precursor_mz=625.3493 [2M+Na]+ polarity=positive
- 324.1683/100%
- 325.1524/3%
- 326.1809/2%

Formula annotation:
C17H23N3O2
Instrument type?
Bruker timsTOF Pro 2
Energy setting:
60 eV
Collision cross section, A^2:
242.5
